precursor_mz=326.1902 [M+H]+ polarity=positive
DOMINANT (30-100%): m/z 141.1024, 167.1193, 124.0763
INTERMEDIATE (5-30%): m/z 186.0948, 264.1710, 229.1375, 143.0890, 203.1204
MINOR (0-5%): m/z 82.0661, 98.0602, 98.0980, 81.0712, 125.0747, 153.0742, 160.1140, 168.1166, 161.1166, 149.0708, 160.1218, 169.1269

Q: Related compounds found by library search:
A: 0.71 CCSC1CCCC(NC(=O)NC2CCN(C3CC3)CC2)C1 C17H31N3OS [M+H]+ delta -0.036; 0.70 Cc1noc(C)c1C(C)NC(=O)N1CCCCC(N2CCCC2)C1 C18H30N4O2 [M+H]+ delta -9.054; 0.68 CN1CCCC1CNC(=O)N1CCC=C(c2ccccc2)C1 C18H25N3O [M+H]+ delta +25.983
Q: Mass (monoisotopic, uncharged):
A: 325.1824
Q: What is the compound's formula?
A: C16H27N3O2S
Q: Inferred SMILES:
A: CCSC1CCCC(NC(=O)NC(C)c2c(C)noc2C)C1
Q: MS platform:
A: Bruker timsTOF Pro 2
Q: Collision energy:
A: 20 eV
Q: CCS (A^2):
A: 180.2
